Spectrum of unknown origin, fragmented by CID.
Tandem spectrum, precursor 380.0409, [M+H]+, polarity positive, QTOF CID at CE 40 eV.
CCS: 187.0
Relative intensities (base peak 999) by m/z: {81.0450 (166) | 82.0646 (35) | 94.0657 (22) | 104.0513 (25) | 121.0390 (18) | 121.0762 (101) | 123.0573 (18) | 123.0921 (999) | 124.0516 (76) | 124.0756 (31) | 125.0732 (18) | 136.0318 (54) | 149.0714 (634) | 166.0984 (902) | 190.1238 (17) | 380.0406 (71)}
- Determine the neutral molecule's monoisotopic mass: 379.0332
- Any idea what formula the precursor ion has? C16H16BrFN3O2+
- Formula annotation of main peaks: 149.0714 C8H9N2O+, 123.0921 C7H11N2+, 121.0762 C7H9N2+, 81.0450 C4H5N2+
- m/z 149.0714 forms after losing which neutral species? C8H7BrFNO
- Predicted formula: C16H15BrFN3O2
- Number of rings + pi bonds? 10
- Annotation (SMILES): O=C(NC1COc2cc(F)c(Br)cc21)c1cnn2c1CCCC2
- Exam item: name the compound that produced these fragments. N-(5-bromo-6-fluoro-2,3-dihydro-1-benzofuran-3-yl)-4H,5H,6H,7H-pyrazolo[1,5-a]pyridine-3-carboxamide
